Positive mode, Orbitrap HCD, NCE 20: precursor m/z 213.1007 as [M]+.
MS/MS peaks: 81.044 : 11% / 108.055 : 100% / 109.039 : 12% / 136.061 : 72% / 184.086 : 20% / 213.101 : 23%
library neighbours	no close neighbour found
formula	C11H11N5
groups	benzene ring; pyridine
smiles	Nc1ccc(N=Nc2ccccc2)c(N)n1
name	phenazopyridine
